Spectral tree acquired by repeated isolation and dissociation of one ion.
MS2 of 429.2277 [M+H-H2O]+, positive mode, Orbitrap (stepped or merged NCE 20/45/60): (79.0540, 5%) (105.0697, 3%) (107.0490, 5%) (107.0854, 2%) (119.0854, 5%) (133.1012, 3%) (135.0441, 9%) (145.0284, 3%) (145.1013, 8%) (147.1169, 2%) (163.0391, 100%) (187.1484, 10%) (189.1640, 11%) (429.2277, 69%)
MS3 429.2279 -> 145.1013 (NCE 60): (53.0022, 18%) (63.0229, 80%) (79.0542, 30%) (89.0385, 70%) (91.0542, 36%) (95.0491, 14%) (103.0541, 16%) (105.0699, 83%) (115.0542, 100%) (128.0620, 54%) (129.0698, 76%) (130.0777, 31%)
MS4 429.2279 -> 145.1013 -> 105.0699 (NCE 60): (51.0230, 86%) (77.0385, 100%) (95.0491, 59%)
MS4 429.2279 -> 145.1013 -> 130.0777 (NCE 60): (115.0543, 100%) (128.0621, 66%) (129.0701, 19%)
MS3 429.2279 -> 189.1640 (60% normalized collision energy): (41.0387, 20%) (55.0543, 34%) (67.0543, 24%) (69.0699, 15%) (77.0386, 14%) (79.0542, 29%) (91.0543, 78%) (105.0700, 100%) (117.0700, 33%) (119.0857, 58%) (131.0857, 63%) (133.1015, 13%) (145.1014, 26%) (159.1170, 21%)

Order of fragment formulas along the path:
C25H33O6+ -(C14H20O6)-> C11H13+ -(C3H4)-> C8H9+
C25H33O6+ -(C14H20O6)-> C11H13+ -(CH3)-> C10H10+
C25H33O6+ -(C11H12O6)-> C14H21+
1. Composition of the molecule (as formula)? C25H34O7
2. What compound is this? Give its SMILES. CC(=O)OC1C(O)CC2(C)C(CCC(C)C23Cc2c(O)cc(CO)c(C=O)c2O3)C1(C)C
3. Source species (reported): Stachybotrys chartarum
